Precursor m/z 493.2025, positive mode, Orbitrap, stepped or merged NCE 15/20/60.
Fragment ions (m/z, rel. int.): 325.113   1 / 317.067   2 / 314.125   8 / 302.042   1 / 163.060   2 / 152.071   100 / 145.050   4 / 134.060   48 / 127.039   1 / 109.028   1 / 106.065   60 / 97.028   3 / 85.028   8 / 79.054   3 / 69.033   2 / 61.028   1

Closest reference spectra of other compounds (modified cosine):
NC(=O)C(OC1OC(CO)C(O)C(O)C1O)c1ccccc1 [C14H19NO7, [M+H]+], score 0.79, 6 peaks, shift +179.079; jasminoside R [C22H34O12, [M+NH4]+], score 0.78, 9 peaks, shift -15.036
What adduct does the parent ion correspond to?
[M+NH4]+
MolecularFormula:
C20H29NO12
Fragment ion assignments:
152.071 C8H10NO2+, 134.060 C8H8NO+, 106.065 C7H8N+
What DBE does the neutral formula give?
7
What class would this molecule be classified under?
Fatty Acyls / Fatty acyl glycosides
Give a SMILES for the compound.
NC(=O)C(OC1OC(COC2OC(CO)C(O)C(O)C2O)C(O)C(O)C1O)c1ccccc1
